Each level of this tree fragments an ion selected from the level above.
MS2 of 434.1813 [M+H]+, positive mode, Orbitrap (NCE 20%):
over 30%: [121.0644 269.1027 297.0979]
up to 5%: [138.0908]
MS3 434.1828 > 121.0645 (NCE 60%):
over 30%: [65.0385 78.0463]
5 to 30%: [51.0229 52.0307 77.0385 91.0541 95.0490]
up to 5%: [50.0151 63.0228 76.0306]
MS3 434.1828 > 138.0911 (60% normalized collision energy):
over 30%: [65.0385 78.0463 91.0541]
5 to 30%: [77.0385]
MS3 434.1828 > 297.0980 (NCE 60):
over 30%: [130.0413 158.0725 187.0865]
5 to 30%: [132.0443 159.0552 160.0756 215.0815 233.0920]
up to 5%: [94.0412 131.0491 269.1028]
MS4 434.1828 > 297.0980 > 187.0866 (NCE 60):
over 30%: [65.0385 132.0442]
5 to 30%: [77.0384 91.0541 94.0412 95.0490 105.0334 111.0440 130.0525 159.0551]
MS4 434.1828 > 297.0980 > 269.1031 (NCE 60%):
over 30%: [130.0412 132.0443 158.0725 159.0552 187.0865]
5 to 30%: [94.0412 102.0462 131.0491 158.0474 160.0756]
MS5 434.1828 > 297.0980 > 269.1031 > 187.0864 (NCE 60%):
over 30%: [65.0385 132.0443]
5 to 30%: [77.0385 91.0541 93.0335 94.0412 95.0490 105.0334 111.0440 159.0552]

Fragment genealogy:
C23H24N5O4+ -(C15H15N5O3)-> C8H9O+
C23H24N5O4+ -(C15H12N4O3)-> C8H12NO+
C23H24N5O4+ -(C8H11NO)-> C15H13N4O3+ -(CO)-> C14H13N4O2+
{"formula": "C23H23N5O4", "smiles": "CCOc1ccc(-c2cc3c(=O)n(CC(=O)NCc4cccc(OC)c4)ncn3n2)cc1"}
